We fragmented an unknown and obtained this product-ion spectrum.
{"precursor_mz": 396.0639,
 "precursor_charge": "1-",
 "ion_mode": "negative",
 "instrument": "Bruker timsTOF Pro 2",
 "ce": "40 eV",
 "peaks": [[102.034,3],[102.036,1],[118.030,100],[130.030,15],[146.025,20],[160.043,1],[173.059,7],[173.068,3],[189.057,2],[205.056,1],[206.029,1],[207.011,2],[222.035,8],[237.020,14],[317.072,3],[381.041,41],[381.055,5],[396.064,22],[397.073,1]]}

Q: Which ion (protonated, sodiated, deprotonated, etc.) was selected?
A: [M-H]-
Q: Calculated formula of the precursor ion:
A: C17H13F3N3O3S-
Q: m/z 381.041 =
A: C16H10F3N3O3S-
Q: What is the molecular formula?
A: C17H14F3N3O3S
Q: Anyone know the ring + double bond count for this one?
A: 11
Q: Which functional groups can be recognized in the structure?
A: methoxy, benzene ring, trifluoromethyl
Q: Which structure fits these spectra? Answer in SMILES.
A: COc1ccc(-c2nc(S(=O)(=O)Cc3ccc(C(F)(F)F)cc3)n[nH]2)cc1
